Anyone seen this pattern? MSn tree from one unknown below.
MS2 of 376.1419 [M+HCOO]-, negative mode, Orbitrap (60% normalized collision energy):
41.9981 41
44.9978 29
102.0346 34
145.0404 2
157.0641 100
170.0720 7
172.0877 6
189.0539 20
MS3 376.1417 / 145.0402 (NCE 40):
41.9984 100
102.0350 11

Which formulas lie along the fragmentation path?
C20H18N5O3-, minus C12H13N3O2 gives C8H5N2O-
Top-ranked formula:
C19H17N5O
Structure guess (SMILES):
Cn1c(CCNC(=O)c2cccc(C#N)c2)nnc1-c1ccccc1
